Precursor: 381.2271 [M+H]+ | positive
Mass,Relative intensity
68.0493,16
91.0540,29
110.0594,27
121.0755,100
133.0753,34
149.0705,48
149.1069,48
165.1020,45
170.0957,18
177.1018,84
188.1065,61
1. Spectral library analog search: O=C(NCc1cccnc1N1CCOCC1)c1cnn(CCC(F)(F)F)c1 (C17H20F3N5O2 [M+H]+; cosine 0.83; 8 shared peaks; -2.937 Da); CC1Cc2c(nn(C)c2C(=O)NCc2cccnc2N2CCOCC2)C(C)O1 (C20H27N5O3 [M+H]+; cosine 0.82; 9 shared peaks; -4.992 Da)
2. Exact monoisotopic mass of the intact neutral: 380.2212
3. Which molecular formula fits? C22H28N4O2
4. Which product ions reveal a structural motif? 91.0540 = benzyl/tropylium
5. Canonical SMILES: O=C(NCc1cccnc1N1CCOCC1)N1CCCC1Cc1ccccc1
6. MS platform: Orbitrap ID-X
7. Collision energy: NCE 60%
